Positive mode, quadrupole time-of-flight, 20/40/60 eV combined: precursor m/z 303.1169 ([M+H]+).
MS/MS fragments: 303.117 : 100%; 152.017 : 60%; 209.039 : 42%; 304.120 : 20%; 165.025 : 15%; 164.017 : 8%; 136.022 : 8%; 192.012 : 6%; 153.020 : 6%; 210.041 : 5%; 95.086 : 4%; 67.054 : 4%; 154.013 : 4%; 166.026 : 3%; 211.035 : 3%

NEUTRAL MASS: 302.1089
PRECURSOR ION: C16H19N2O2S+
FRAGMENTS: 209.039 C9H9N2O2S+, 192.012 C9H6NO2S+, 165.025 C8H7NOS+, 164.017 C8H6NOS+, 152.017 C7H6NOS+, 136.022 C7H6NS+, 95.086 C7H11+, 67.054 C5H7+
FORMULA: C16H18N2O2S
RDBE: 9
GROUPS: amide, pyridine, thiophene
SMILES: c1cn(CC(=O)NC(C2CC2)C2CC2)c2ccsc2c1=O
NAME: N-(dicyclopropylmethyl)-2-{7-oxo-4H,7H-thieno[3,2-b]pyridin-4-yl}acetamide
